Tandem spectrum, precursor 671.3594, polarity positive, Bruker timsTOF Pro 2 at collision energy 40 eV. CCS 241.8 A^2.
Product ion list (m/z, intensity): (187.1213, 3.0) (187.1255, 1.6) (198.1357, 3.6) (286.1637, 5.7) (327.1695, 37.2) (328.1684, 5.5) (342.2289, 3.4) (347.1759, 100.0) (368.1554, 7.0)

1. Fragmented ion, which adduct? [2M+Na]+
2. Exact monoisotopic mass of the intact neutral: 324.1849
3. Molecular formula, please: C17H25FN2O3
4. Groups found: methoxy; urea; benzene ring; piperidine
5. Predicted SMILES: COc1ccc(C(C)NC(=O)N2CCCC(C)(F)C2)c(OC)c1
